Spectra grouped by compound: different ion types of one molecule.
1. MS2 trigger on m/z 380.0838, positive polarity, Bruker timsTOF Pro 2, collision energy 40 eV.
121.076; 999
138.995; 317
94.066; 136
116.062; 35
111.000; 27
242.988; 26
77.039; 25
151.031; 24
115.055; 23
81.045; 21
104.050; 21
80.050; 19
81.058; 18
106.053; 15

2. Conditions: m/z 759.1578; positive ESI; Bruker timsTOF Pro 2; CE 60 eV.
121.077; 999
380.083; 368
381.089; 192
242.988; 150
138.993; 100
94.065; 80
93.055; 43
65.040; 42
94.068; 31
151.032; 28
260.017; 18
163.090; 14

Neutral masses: 379.0765 from 380.0838 as [M+H]+; 379.0753 from 759.1578 as [2M+H]+.
Identify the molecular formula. C17H18ClN3O3S
Main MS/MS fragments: from the [2M+H]+ precursor, 380.083 C17H19ClN3O3S+; 121.077 C7H9N2+; 94.065 C6H8N+
Resolved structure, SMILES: c12cn[nH]c1CCC(NC(=O)C1(S(=O)(=O)c3ccc(Cl)cc3)CC1)C2
